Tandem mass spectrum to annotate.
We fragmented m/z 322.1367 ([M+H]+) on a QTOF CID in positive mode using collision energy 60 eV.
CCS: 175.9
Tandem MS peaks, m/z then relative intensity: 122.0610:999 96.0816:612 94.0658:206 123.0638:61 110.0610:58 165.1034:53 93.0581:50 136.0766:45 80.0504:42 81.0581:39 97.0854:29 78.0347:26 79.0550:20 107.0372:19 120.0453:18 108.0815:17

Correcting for [M+H]+, the parent compound comes out at 322.1367 - 1.0073 = 321.1294 Da.
Candidates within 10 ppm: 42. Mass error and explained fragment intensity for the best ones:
C9H17F2N9S -0.5 ppm, 99%
C11H15N9O3 -1.1 ppm, 99%
C16H17F2N3O2 +1.7 ppm, 96%
C13H18F3N3O3 -1.9 ppm, 99%
C15H19N3O5 -9.5 ppm, 99%
Fragment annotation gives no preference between C16H17F2N3O2 and C11H15N9O3; C16H17F2N3O2 is the formula (+1.7 ppm, RDBE 9).
Product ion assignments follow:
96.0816 C6H10N+, loss of C10H8F2N2O2
81.0581 C5H7N+, loss of C11H11F2N2O2
Fragments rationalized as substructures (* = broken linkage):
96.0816 *CN1CCC(*)CC1
81.0581 *C1CCN(*)CC1
The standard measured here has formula C16H17F2N3O2 and structure O=C(CN1CCC(c2ncco2)CC1)Nc1cc(F)cc(F)c1.
